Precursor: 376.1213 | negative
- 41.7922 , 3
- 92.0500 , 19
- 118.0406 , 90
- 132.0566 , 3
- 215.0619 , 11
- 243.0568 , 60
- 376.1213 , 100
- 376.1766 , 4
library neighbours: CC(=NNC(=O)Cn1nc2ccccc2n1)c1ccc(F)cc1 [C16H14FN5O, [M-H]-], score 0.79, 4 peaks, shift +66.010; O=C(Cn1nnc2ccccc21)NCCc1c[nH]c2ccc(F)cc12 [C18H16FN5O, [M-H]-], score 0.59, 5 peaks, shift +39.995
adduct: [M-H]-
formula: C20H16FN5O2
smiles: O=C(Cn1nnc2ccccc21)NCc1ccc(Oc2cccnc2)c(F)c1
instrument: Orbitrap ID-X
collision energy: NCE 20%
